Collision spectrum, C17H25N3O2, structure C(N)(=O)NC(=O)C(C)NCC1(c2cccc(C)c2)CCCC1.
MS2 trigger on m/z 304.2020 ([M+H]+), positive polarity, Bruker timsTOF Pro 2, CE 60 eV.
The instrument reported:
77.039  0.23; 79.054  0.24; 81.070  0.04; 91.054  0.03; 103.055  0.16; 105.070  1.00; 131.087  0.02
Ion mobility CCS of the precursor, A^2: 176.7
